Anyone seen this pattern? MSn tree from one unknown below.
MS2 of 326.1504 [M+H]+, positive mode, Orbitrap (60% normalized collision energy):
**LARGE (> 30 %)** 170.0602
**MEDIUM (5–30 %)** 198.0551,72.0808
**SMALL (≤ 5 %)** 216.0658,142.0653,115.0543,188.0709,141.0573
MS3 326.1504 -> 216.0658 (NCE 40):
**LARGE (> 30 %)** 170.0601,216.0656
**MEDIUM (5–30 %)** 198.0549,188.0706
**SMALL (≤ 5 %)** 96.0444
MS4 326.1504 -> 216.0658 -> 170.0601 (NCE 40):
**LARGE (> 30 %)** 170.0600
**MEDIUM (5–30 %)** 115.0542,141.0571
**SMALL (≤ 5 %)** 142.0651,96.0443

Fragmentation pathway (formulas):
C18H20N3O3+ -(C6H10N2)-> C12H10NO3+ -(CH2O2)-> C11H8NO+
Give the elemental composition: C18H19N3O3
Write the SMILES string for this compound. CC1CN(C(=O)c2cccc(Oc3ccccn3)c2)CC(=O)N1C
